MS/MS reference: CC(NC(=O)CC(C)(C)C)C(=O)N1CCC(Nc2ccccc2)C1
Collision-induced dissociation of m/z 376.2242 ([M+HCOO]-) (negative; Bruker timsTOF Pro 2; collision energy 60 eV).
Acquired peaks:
       m/z   Relative
   92.0515        100
  146.0631         11
  188.1211          9
  223.0203          2
Ion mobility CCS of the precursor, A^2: 193.0
